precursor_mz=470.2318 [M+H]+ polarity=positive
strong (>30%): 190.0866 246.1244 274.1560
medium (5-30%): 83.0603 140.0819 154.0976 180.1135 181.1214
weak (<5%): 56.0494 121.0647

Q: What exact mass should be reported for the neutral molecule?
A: 469.2245
Q: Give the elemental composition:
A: C25H32ClN5O2
Q: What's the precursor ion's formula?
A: C25H33ClN5O2+
Q: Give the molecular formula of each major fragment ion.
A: 246.1244 C13H16N3O2+; 180.1135 C9H14N3O+; 154.0976 C7H12N3O+; 140.0819 C6H10N3O+; 83.0603 C4H7N2+
Q: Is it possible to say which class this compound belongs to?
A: Piperazines
Q: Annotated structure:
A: CCc1nn(CCCN2CCN(c3cccc(Cl)c3)CC2)c(=O)n1CCOc1ccccc1
Q: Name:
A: nefazodone
Q: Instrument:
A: Orbitrap ID-X
Q: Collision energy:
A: NCE 45
